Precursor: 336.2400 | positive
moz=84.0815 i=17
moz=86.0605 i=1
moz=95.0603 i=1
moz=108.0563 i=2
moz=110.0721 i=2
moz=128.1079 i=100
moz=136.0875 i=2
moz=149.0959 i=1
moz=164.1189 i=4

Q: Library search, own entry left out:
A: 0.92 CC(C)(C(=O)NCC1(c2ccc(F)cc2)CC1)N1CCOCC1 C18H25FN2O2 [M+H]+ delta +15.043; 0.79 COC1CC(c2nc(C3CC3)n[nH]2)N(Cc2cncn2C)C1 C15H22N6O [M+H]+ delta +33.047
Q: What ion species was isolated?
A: [M+H]+
Q: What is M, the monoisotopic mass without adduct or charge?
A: 335.2321
Q: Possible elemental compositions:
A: C17H29N5O2 (+1.8 ppm), C15H34N3O3P (-3.1 ppm), C17H37NOS2 (+3.2 ppm), C14H33N5O2S (-8.3 ppm), C15H28F3N5 (+9.1 ppm); 11 CHNOPSFCl formulas within 10 ppm
Q: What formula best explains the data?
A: C17H29N5O2
Q: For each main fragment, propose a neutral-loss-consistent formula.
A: 164.1189 C9H14N3+; 128.1079 C7H14NO+; 84.0815 C5H10N+
Q: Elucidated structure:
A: Cn1nccc1N1CCCC(NC(=O)C(C)(C)N2CCOCC2)C1
Q: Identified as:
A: 2-methyl-N-[1-(1-methyl-1H-pyrazol-5-yl)piperidin-3-yl]-2-(morpholin-4-yl)propanamide
Q: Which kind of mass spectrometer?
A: Bruker timsTOF Pro 2
Q: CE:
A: 60 eV
Q: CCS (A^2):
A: 176.0
